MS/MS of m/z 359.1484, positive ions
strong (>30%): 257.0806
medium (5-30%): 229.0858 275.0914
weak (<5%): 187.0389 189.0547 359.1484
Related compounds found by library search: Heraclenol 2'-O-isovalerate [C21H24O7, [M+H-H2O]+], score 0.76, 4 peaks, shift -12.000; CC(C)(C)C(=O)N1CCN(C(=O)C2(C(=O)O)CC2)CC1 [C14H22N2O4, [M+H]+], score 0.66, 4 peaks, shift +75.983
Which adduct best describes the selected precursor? [M+H]+
Write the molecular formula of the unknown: C20H22O6
Unsaturation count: 10
Give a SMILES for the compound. C=C1COC(c2c(OC)ccc3ccc(=O)oc23)C1OC(=O)CC(C)C
Which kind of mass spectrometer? Orbitrap ID-X
Collision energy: 15% (normalized)
